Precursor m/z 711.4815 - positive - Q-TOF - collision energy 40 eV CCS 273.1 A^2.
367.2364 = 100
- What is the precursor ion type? [2M+Na]+
- Give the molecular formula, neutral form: C21H32N2O2
- Annotate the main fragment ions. 367.2364 C21H32N2NaO2+
